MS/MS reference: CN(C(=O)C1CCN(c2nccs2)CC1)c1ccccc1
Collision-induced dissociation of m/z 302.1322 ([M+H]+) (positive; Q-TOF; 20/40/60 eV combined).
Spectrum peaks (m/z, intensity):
MAJOR (over 30%) | 113.017 [C4H5N2S+]; 167.064 [C8H11N2S+]; 195.059 [C9H11N2OS+]; 302.133 [C16H20N3OS+]
MODERATE (5 to 30%) | 86.006 [C3H4NS+]; 106.066 [C7H8N+]; 139.033 [C6H7N2S+]
MINOR (up to 5%) | 165.049 [C8H9N2S+]
CCS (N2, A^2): 171.6
